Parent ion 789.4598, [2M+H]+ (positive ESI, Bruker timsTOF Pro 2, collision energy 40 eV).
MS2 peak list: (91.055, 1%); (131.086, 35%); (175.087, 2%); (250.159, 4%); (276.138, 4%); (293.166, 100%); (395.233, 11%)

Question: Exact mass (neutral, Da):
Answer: 394.2256
Question: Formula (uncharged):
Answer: C24H30N2O3
Question: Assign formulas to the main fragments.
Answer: 395.233 C24H31N2O3+; 293.166 C19H21N2O+; 276.138 C19H18NO+; 131.086 C10H11+
Question: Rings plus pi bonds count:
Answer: 11
Question: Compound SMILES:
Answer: O=C(NCc1ccc(COC2CCOCC2)cc1)NCc1ccc(C2CC2)cc1
